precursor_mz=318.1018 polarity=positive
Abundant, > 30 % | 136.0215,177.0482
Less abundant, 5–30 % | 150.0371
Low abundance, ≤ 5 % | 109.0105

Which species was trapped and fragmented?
[M+H]+
From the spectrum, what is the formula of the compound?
C14H15N5O2S
Molecular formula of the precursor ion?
C14H16N5O2S+
Note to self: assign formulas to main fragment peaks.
177.0482 C9H9N2S+; 136.0215 C7H6NS+
Ring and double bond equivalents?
10
Annotated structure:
Cc1noc(CNC(=O)CN(C)c2nc3ccccc3s2)n1
Which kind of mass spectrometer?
Orbitrap ID-X
CE:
NCE 60
